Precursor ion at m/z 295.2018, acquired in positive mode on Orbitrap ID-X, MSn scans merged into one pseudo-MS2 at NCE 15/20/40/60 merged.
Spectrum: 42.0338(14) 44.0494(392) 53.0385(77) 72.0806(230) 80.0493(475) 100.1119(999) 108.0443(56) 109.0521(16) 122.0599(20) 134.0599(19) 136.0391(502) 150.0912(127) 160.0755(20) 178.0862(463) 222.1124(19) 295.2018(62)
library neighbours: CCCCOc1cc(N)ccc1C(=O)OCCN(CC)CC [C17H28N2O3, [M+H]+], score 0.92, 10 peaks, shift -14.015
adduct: [M+H]+
formula: C16H26N2O3
rdbe: 5
smiles: N(CC)(CC)CCOC(=O)c1ccc(N)cc1OCCC
name: Propoxycaine
